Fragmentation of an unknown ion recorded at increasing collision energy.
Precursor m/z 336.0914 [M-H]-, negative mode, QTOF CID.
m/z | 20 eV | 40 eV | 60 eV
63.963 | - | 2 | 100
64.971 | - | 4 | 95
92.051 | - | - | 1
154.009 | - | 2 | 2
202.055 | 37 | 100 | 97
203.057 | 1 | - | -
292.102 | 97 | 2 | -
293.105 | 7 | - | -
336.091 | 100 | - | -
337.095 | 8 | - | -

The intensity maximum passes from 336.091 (C16H18NO5S-) at low energy to 63.963 (O2S-) at high energy.
{"fragments": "292.102 C15H18NO3S-, 202.055 C8H12NO3S-, 64.971 HO2S-, 63.963 O2S-", "formula": "C16H19NO5S", "smiles": "c1cc(C)c(C(=O)O)cc1S(=O)(=O)N1CC2C3CCC(O3)C2C1", "name": "2-methyl-5-{10-oxa-4-azatricyclo[5.2.1.0,2,6]decane-4-sulfonyl}benzoic acid"}
